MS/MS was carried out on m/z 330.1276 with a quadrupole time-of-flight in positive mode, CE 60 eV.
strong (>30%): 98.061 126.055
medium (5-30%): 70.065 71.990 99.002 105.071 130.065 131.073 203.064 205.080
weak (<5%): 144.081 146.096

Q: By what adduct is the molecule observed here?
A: [M+H]+
Q: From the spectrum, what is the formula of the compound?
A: C17H19N3O2S
Q: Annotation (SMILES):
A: C1(=O)CCC(=O)N1CCSc1nccn1-c1cc(C)cc(C)c1
